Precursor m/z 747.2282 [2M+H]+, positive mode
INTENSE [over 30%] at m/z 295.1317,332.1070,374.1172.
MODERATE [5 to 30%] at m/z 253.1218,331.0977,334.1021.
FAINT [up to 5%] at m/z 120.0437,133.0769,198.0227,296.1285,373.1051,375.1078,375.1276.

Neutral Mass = 373.1096
Formula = C18H19N3O4S
Fragments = 198.0227 C8H8NO3S+
Rdbe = 11
Smiles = c1ccc(C(=O)Nc2ccc3c(c2)CCN3C(C)=O)cc1NS(C)(=O)=O
Instrument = Bruker timsTOF Pro 2
Collision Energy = 60 eV
Ccs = 254.8
